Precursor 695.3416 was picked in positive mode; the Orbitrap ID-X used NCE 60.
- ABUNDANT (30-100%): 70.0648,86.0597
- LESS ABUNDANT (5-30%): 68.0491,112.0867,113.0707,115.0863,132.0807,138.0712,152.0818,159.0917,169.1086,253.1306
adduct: [M+H]+
neutral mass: 694.3351
precursor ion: C33H44FN10O6+
diagnostic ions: 159.0917 = tryptophan immonium, 70.0648 = pyrrolinium (proline/pyrrolidine immonium)
formula: C33H43FN10O6
groups: amide, alcohol, primary amine, guanidine, benzene ring, indole, pyrrolidine
name: Nemifitide
smiles: NC(=O)C(Cc1c[nH]c2ccccc12)NC(=O)CNC(=O)C(CCCN=C(N)N)NC(=O)C1CC(O)CN1C(=O)C(N)Cc1ccc(F)cc1
